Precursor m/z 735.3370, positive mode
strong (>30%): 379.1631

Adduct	[2M+Na]+
Neutral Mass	356.1736
Formula	C20H24N2O4
Instrument	Bruker timsTOF Pro 2
Collision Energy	40 eV
Ccs	246.6
